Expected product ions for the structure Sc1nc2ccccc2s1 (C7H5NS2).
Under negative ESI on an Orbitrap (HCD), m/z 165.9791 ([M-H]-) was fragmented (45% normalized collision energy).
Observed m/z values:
m/z	Height
57.9752	639
102.0345	116
134.0066	999
165.9786	387
